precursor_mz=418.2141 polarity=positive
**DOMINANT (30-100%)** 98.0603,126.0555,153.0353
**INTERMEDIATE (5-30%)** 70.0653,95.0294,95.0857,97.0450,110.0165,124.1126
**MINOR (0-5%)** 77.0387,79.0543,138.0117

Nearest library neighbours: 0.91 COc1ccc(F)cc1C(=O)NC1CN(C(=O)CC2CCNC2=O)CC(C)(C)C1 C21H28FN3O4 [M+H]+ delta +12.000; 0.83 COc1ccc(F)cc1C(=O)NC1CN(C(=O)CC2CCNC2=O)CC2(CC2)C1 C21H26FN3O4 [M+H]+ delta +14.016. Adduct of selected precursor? [M+H]+. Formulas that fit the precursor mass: C22H28FN3O4 (+1.1 ppm), C19H32ClF4NO2 (+2.5 ppm), C13H33FN7O3PS (-4.6 ppm), C30H27NO (-5.9 ppm); 101 CHNOPSFCl formulas within 10 ppm. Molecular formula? C22H28FN3O4. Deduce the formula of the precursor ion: C22H29FN3O4+. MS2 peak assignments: 153.0353 C8H6FO2+; 124.1126 C8H14N+; 98.0603 C5H8NO+; 97.0450 C6H6F+; 95.0857 C7H11+; 95.0294 C6H4F+; 79.0543 C6H7+; 70.0653 C4H8N+. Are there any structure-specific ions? 77.0387 = phenyl; 70.0653 = pyrrolinium (proline/pyrrolidine immonium). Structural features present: amide; lactam; methoxy; benzene ring; piperidine; aryl fluoride. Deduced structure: COc1ccc(F)cc1C(=O)NC1CN(C(=O)CC2CCNC2=O)CCC12CCC2. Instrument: Bruker timsTOF Pro 2. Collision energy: 60 eV. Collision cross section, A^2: 190.4.
